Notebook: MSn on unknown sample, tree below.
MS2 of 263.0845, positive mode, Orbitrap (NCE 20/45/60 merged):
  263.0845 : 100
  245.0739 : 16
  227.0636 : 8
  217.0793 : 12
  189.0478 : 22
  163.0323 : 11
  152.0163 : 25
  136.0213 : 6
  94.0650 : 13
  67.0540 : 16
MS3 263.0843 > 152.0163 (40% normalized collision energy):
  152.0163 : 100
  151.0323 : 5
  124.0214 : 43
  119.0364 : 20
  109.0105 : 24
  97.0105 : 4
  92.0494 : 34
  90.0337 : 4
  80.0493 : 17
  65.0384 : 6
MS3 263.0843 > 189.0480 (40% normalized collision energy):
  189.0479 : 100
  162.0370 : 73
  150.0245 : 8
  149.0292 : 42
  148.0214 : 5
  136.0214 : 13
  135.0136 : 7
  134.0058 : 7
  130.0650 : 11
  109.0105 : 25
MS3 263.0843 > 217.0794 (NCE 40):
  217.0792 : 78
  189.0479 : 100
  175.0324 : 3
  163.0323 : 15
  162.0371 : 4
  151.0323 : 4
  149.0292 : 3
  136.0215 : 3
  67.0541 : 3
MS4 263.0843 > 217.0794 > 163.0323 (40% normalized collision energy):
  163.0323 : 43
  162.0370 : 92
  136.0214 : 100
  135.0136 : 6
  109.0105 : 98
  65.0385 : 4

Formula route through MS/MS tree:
C13H15N2O2S+ -(C3H6O2)-> C10H9N2S+
C13H15N2O2S+ -(CH2O2)-> C12H13N2S+ -(C4H6)-> C8H7N2S+
ADDUCT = [M+H]+
FORMULA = C13H14N2O2S
SMILES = O=C(O)C1CCCN(c2nc3ccccc3s2)C1
